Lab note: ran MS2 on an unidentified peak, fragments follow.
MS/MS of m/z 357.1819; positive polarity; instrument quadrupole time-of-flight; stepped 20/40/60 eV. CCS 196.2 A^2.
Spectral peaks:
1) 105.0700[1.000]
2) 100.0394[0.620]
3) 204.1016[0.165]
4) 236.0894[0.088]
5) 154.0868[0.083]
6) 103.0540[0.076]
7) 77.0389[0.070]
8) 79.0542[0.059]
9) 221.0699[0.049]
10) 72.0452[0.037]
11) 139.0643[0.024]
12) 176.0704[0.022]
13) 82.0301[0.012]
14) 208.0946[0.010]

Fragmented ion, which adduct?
[M+H]+
Formula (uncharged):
C20H24N2O4
Molecular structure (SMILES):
COc1ccc(OC)c(NC(=O)CCC(=O)NC(C)c2ccccc2)c1
Compound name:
N-(2,5-dimethoxyphenyl)-N'-(1-phenylethyl)butanediamide
